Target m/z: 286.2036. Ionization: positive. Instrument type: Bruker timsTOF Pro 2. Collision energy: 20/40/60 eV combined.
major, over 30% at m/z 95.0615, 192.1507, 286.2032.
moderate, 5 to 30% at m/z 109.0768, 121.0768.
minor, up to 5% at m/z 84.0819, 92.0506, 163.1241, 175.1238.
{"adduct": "[M+H]+", "formula": "C16H23N5", "groups": "tertiary amine; pyridine; pyrrolidine; pyrazole", "smiles": "Cc1ccnc(NCC2CCN(Cc3c[nH]nc3C)C2)c1", "name": "4-methyl-N-({1-[(3-methyl-1H-pyrazol-4-yl)methyl]pyrrolidin-3-yl}methyl)pyridin-2-amine"}
